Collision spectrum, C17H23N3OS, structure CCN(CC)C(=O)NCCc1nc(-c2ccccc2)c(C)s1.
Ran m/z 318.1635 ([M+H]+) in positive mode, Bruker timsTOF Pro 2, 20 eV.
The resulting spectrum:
mass_to_charge = np.array([74.097, 202.069, 245.075, 247.072])
h = np.array([8.3, 5.7, 100.0, 5.1])
assignment = ["C4H12N+", "C12H12NS+", "C13H13N2OS+", ""]
